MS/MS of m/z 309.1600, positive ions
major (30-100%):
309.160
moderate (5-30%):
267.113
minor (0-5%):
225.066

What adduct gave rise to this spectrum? [M+H]+
Monoisotopic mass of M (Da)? 308.1532
Neutral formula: C12H20N8S
Can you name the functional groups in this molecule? thioether
Proposed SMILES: CSc1ncn(-c2nc(NC(C)C)nc(NC(C)C)n2)n1
Library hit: 6-[3-(METHYLSULFANYL)-1H-1,2,4-TRIAZOL-1-YL]-N2,N4-BIS(PROPAN-2-YL)-1,3,5-TRIAZINE-2,4-DIAMINE
Instrument: Orbitrap ID-X
Energy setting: 20% (normalized)
